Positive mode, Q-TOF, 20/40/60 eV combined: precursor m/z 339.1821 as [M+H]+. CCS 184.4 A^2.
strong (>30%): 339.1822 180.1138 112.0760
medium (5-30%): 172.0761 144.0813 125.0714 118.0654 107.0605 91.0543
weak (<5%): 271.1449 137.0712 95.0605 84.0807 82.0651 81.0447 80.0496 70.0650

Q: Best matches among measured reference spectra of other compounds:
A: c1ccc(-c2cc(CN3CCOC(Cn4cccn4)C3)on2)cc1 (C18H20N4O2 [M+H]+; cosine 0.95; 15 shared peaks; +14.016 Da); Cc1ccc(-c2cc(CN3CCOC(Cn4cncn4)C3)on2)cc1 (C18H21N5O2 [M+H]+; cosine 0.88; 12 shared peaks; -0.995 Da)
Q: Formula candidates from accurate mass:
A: C19H22N4O2 (+1.6 ppm), C18H27ClN2O2 (-3.8 ppm), C14H22F4N4O (+5.5 ppm), C17H32Cl2O2 (-9.2 ppm); 38 CHNOPSFCl formulas within 10 ppm
Q: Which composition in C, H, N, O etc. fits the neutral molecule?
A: C19H22N4O2
Q: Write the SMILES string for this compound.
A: Cc1ccc(-c2cc(CN3CCOC(Cn4cccn4)C3)on2)cc1
